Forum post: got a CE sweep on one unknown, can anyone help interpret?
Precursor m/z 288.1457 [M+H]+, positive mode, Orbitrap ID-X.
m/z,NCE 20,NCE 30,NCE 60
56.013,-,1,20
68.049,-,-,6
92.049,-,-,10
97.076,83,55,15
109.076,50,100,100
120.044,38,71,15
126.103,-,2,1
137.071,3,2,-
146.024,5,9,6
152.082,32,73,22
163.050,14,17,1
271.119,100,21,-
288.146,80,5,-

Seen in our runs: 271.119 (C14H15N4O2+) tops the low-energy scan, 109.076 (C6H9N2+) tops the high-energy scan.
Annotated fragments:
271.119 C14H15N4O2+, 163.050 C8H7N2O2+, 152.082 C7H10N3O+, 120.044 C7H6NO+, 109.076 C6H9N2+, 97.076 C5H9N2+, 92.049 C6H6N+, 56.013 C2H2NO+
What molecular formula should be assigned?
C14H17N5O2
Q: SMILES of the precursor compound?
Cc1cc(CNC(=O)Nc2ccc(C(N)=O)cc2)n(C)n1
